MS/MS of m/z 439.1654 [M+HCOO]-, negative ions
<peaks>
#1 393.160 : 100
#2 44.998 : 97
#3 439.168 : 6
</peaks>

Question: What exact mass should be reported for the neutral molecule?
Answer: 394.1675
Question: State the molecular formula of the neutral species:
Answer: C18H26N4O4S
Question: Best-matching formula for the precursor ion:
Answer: C19H27N4O6S-
Question: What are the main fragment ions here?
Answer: 393.160 C18H25N4O4S-
Question: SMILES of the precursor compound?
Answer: Cc1nn(CCNC(=O)C2CCN(S(C)(=O)=O)CC2)c(C)c1-c1ccco1
Question: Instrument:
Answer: Orbitrap ID-X
Question: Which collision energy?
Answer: 15% (normalized)
